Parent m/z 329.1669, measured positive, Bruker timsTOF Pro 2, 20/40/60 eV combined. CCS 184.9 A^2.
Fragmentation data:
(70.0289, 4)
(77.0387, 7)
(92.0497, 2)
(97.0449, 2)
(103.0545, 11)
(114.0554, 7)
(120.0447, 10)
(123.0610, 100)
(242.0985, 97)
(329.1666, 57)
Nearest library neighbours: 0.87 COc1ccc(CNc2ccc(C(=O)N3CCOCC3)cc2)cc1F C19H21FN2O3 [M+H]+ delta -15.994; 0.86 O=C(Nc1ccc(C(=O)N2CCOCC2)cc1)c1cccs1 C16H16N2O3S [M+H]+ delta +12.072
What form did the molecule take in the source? [M+H]+
Formula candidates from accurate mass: C18H26ClFO2 (-2.8 ppm), C19H21FN2O2 (+2.8 ppm), C11H20N8O4 (-3.4 ppm), C17H29O2PS (-9.0 ppm), C18H29ClOS (-9.6 ppm); 43 CHNOPSFCl formulas within 10 ppm
What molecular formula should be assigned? C19H21FN2O2
SMILES: Cc1ccc(F)cc1CNc1ccc(C(=O)N2CCOCC2)cc1
